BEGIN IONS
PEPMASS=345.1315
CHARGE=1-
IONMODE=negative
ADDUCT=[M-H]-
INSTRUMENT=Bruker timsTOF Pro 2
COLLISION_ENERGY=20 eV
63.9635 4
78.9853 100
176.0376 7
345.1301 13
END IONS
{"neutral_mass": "346.1385", "formula": "C15H26N2O3S2", "fragments": "176.0376 C6H10NO3S-, 78.9853 CH3O2S-, 63.9635 O2S-", "groups": "sulfone; urea; thiophene", "smiles": "CC(CCS(C)(=O)=O)NC(=O)NC(c1cccs1)C(C)(C)C"}
